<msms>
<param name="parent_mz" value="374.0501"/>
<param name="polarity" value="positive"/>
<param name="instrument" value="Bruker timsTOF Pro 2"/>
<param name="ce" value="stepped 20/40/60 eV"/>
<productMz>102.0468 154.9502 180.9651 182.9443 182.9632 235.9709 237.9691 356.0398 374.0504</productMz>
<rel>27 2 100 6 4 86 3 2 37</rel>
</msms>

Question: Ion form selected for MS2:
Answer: [M+H]+
Question: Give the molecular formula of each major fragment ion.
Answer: 235.9709 C10H7BrNO+
Question: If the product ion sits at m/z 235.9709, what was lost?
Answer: C7H10N2O
Question: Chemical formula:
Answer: C17H16BrN3O2
Question: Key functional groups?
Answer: alcohol, benzene ring, pyrazole, aryl bromide
Question: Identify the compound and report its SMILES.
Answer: OC1CCc2cnn(Cc3ncc(-c4cccc(Br)c4)o3)c2C1
